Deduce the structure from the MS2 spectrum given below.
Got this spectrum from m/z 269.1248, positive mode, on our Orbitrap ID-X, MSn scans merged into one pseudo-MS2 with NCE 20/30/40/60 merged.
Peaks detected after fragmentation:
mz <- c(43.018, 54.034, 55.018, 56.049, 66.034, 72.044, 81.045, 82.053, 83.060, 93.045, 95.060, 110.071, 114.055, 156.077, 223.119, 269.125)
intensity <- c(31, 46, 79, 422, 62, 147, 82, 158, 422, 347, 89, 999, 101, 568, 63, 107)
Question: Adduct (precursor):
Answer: [M+H]+
Question: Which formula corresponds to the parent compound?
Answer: C11H16N4O4
Question: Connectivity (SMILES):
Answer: CC(=O)NCCC(=O)NC(Cc1cnc[nH]1)C(=O)O
Question: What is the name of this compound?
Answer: Acetylcarnosine
